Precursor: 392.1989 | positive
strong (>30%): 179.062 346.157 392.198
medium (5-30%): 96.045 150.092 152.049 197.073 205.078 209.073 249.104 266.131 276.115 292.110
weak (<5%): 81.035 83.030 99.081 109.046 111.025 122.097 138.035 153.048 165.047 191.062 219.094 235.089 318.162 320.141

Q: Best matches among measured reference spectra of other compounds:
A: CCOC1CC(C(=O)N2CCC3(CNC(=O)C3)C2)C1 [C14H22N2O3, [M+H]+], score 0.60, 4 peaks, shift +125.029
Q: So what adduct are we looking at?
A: [M+H]+
Q: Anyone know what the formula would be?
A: C20H26FN3O4
Q: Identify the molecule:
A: 2-cyclopropyl-2-ethoxy-N-{[4-(4-fluoro-1,3-benzoxazol-2-yl)-2-methylmorpholin-2-yl]methyl}acetamide
Q: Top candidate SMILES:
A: CCOC(C(=O)NCC1(C)CN(c2nc3c(F)cccc3o2)CCO1)C1CC1
Q: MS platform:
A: Bruker timsTOF Pro 2
Q: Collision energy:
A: 20/40/60 eV combined
Q: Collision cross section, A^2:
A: 190.6
